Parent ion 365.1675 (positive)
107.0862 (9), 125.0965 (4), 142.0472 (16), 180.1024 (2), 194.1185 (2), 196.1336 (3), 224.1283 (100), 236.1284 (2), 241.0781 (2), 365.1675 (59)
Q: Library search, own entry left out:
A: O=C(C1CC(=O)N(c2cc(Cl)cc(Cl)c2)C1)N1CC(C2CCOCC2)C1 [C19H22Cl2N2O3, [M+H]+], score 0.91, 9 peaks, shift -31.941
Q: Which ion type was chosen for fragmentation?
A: [M+H]+
Q: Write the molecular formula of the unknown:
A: C19H22F2N2O3
Q: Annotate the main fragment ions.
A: 224.1283 C12H18NO3+; 142.0472 C7H6F2N+; 125.0965 C8H13O+
Q: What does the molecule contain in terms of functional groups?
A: amide; lactam; benzene ring; aryl fluoride
Q: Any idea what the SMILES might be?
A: O=C(C1CC(=O)N(c2cc(F)cc(F)c2)C1)N1CC(C2CCOCC2)C1
Q: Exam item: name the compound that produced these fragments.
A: 1-(3,5-difluorophenyl)-4-[3-(oxan-4-yl)azetidine-1-carbonyl]pyrrolidin-2-one
Q: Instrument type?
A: Bruker timsTOF Pro 2
Q: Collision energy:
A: 20 eV
Q: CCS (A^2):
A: 193.7
